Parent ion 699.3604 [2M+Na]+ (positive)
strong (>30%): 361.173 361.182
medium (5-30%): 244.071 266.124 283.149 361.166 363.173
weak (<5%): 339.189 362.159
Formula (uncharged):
C18H22N6O
Note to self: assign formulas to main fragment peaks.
361.173 C18H22N6NaO+
Instrument:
Bruker timsTOF Pro 2
Energy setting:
40 eV
Collision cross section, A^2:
259.1
